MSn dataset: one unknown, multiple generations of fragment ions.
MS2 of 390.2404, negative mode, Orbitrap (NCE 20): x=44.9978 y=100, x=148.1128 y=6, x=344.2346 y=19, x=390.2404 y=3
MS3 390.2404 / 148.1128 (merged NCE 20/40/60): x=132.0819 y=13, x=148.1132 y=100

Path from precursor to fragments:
C21H32N3O4-, minus C11H18N2O4 gives C10H14N-
- What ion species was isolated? [M+HCOO]-
- Neutral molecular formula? C20H31N3O2
- Predicted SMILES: CC(C)(C)c1ccc(NC(=O)NCC2(N3CCOCC3)CCC2)cc1
